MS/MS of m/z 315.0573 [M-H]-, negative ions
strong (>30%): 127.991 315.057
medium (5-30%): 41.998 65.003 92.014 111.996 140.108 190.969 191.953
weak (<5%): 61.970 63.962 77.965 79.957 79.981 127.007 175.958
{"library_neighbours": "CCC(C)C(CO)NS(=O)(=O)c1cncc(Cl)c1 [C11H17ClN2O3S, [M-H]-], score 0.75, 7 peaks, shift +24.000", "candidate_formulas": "C13H17ClN2O3S (-0.8 ppm), C8H14F2N4O5S (-2.3 ppm), C16H10F2N2O3 (-4.3 ppm); 41 CHNOPSFCl formulas within 5 ppm", "formula": "C13H17ClN2O3S", "diagnostic_ions": "41.998 = cyanate", "smiles": "CC1(C)CCCC1C(=O)NS(=O)(=O)c1cncc(Cl)c1", "instrument": "Orbitrap ID-X, MSn scans merged into one pseudo-MS2", "collision_energy": "merged NCE 20/40/45/60"}
